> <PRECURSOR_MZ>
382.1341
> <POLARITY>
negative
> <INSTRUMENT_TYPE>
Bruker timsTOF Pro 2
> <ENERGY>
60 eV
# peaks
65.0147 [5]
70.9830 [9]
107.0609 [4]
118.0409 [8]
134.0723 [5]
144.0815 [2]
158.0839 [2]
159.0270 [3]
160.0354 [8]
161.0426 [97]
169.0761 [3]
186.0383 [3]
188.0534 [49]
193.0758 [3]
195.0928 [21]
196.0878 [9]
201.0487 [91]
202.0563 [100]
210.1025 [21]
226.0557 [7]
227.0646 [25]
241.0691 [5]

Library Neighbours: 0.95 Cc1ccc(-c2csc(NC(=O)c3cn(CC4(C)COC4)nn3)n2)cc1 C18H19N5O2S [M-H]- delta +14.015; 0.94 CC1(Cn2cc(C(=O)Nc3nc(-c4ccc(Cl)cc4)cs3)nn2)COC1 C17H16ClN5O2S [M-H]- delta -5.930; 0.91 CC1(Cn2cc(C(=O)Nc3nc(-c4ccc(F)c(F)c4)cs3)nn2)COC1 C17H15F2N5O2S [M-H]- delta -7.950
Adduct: [M-H]-
Candidate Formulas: C19H21N5O2S (-0.6 ppm), C19H18F5N3 (-1.9 ppm), C16H27F2NO3S2 (+3.5 ppm), C10H24F3N5O5S (-9.5 ppm); 100 CHNOPSFCl formulas within 10 ppm
Formula: C19H21N5O2S
Precursor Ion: C19H20N5O2S-
Fragments: 202.0563 C11H10N2S-; 201.0487 C11H9N2S-; 188.0534 C11H10NS-
Rdbe: 12
Smiles: Cc1ccc(-c2csc(NC(=O)c3cn(CC4(C)COC4)nn3)n2)cc1C
